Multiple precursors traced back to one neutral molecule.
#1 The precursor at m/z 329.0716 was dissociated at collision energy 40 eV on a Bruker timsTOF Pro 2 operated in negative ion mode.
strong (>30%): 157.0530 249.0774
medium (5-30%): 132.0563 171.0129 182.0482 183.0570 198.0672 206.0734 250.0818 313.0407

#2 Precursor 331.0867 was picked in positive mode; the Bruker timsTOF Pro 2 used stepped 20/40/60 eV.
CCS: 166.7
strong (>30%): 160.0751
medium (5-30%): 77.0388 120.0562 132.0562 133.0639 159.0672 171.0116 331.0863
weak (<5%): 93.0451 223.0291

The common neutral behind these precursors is 330.0789 from 329.0716 as [M-H]-; 330.0794 from 331.0867 as [M+H]+.
Which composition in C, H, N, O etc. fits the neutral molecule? C15H14N4O3S. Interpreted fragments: from the [M-H]- precursor, 313.0407 C14H9N4O3S-, 171.0129 C7H7O3S-, 157.0530 C8H5N4-. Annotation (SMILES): COc1ccccc1S(=O)(=O)Nc1cccnc1-n1cccn1. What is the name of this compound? 2-methoxy-N-[2-(1H-pyrazol-1-yl)pyridin-3-yl]benzene-1-sulfonamide.
